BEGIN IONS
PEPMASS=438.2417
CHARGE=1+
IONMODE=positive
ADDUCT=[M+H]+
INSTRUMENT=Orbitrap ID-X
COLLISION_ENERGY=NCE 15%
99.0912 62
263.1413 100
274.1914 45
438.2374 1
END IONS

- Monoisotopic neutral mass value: 437.2339
- Candidate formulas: C20H37F2N3OS2 (-0.4 ppm), C23H28FN7O (+1.1 ppm), C19H33F2N3O6 (+1.6 ppm), C22H41ClFNS2 (-2.0 ppm), C20H34F3N3O2S (+4.7 ppm); 48 CHNOPSFCl formulas within 5 ppm
- Provide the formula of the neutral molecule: C23H28FN7O
- Output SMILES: CC(C)(C)c1ccc(NC(=O)N2CCN(Cc3nnnn3-c3ccc(F)cc3)CC2)cc1
